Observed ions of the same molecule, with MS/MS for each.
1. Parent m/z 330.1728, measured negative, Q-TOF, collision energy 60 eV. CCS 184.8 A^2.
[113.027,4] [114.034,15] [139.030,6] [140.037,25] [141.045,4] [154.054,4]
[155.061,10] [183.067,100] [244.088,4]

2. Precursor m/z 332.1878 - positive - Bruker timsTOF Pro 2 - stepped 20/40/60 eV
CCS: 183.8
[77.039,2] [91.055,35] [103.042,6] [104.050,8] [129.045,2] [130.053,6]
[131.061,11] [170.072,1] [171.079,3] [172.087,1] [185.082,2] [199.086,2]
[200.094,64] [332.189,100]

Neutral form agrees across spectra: 331.1801 from 330.1728 as [M-H]-, 331.1805 from 332.1878 as [M+H]+.
Which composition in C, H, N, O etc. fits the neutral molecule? C20H21N5. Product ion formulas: from the [M+H]+ precursor, 200.094 C10H10N5+; 104.050 C7H6N+; 103.042 C7H5N+; 91.055 C7H7+. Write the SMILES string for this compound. CCCC(Nc1nn2c(C)nnc2c2ccccc12)c1ccccc1.
